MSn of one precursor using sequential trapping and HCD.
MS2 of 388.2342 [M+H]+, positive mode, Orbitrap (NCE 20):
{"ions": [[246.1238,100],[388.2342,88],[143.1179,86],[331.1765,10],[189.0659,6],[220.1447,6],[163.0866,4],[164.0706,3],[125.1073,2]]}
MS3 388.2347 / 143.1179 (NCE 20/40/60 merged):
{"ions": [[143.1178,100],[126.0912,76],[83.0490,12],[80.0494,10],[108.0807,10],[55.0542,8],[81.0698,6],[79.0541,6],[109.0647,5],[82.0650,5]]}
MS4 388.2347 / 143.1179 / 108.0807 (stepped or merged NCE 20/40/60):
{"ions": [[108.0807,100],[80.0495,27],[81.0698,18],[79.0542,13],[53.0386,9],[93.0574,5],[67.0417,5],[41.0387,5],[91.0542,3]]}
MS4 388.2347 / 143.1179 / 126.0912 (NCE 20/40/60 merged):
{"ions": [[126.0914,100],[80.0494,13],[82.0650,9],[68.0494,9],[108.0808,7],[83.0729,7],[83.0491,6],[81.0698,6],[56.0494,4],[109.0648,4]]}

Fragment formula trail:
C20H30N5O3+, minus C13H15N3O2 gives C7H15N2O+, minus H5NO gives C7H10N+
C20H30N5O3+, minus C13H15N3O2 gives C7H15N2O+, minus H3N gives C7H12NO+
formula: C20H29N5O3
smiles: Cn1cncc1C1C(C(=O)N2CCCC(CC(N)=O)C2)CCC(=O)N1C1CC1
